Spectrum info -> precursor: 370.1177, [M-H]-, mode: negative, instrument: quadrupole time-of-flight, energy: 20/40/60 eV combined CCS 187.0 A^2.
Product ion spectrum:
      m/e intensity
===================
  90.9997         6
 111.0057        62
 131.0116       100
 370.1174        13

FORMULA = C20H16F3N3O
SMILES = Cc1c(C2CC2)nn(-c2ccccc2)c1NC(=O)c1c(F)cc(F)cc1F
NAME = N-(3-cyclopropyl-4-methyl-1-phenyl-1H-pyrazol-5-yl)-2,4,6-trifluorobenzamide
